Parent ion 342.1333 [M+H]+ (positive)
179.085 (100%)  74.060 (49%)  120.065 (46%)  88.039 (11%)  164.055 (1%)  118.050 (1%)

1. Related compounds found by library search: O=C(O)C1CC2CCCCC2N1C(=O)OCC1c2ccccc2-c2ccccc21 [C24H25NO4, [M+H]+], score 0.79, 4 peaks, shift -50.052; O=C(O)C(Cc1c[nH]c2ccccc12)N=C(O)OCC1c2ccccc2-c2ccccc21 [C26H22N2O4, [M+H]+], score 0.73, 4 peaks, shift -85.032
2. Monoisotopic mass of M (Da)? 341.1263
3. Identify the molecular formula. C19H19NO5
4. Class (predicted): Benzenoids > Fluorenes
5. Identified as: Fmoc-O-methyl-D-Ser
6. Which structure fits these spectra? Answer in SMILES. C(=O)(O)C(COC)NC(=O)OCC1c2ccccc2-c2ccccc21
7. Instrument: Orbitrap ID-X
8. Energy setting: 20% (normalized)
